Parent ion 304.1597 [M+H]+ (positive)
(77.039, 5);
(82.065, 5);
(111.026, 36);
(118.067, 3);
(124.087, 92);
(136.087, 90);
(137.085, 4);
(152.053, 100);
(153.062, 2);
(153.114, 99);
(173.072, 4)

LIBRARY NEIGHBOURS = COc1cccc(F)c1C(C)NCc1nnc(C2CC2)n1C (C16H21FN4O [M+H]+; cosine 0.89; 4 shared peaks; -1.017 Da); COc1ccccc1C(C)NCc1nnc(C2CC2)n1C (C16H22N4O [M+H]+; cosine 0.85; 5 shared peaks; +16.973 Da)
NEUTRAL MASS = 303.1518
FORMULA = C15H21N5S
PRECURSOR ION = C15H22N5S+
FRAGMENTS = 153.114 C7H13N4+; 152.053 C8H10NS+; 124.087 C6H10N3+
SMILES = Cc1nc2c(s1)C(NCc1nnc3n1CCCC3)CCC2
INSTRUMENT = Bruker timsTOF Pro 2
COLLISION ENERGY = 40 eV
CCS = 169.9
